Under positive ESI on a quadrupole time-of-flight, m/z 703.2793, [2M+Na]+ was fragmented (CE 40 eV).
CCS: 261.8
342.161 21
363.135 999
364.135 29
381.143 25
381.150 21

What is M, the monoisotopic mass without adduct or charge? 340.1457
Molecular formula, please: C16H24N2O4S
